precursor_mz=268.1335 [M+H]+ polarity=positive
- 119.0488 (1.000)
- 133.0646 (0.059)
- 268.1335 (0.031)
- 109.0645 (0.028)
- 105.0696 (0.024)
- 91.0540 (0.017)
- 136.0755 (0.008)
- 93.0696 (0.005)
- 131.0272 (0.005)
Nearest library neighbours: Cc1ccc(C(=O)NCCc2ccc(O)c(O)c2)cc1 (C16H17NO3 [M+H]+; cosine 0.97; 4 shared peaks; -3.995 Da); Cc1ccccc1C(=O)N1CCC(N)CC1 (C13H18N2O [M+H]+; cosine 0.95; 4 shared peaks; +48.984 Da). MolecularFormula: C17H17NO2. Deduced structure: c1cccc2c1CC(NC(=O)c1cccc(C)c1)CO2. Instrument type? Orbitrap ID-X. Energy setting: NCE 30%.
